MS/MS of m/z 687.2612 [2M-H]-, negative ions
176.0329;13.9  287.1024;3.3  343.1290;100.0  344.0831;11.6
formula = C16H19F3N2O3
fragments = 176.0329 C7H5F3NO-
smiles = CCC(=O)N1CCCC(C(=O)Nc2cc(C(F)(F)F)ccc2O)C1
instrument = Bruker timsTOF Pro 2
collision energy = stepped 20/40/60 eV
ccs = 249.9
